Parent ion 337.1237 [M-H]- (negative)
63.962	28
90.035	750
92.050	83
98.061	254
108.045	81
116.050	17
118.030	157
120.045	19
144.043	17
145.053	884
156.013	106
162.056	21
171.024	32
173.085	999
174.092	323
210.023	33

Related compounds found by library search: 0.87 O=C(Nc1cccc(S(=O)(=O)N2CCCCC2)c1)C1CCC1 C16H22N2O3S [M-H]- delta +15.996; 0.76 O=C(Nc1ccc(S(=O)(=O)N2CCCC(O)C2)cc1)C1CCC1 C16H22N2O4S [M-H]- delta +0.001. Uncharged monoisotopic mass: 338.1300. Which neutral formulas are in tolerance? C13H23FN2O5S (-0.6 ppm), C16H22N2O4S (+2.8 ppm), C14H24F2N2OS2 (+3.4 ppm), C22H17F3 (+8.1 ppm), C21H22O2S (-9.1 ppm); 68 CHNOPSFCl formulas within 10 ppm. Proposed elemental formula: C16H22N2O4S. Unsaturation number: 7. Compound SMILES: O=C(Nc1cccc(S(=O)(=O)N2CCCC(O)C2)c1)C1CCC1. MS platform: Bruker timsTOF Pro 2. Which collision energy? 60 eV. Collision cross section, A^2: 176.4.
